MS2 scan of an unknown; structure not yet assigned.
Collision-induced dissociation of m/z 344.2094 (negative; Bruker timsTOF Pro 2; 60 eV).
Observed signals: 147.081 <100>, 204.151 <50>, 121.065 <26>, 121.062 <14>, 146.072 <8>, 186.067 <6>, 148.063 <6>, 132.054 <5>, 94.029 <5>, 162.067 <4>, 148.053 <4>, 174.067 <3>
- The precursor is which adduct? [M-H]-
- Which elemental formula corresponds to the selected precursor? C18H26N5O2-
- Annotate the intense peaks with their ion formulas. 204.151 C12H18N3-, 186.067 C10H8N3O-, 162.067 C8H8N3O-, 146.072 C8H8N3-, 94.029 C5H4NO-
- Annotate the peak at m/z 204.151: C12H18N3-
- Assigned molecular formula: C18H27N5O2
- Equivalents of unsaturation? 8
- Which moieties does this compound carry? amide, lactam, tertiary amine, pyridine, piperidine, piperazine
- Compound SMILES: Cc1cc(NC(=O)CN2CCNC(=O)C2)cnc1N1CCCCC1C
